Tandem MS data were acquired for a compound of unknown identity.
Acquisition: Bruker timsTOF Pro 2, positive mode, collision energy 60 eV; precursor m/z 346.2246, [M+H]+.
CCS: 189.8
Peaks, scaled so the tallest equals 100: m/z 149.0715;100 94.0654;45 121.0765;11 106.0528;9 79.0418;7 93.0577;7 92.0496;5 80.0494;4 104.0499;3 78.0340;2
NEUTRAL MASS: 345.2165
PRECURSOR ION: C18H28N5O2+
FORMULA: C18H27N5O2
SMILES: CN(C)c1ccc(C(=O)N2CCC(N3CCCC3C(N)=O)CC2)cn1
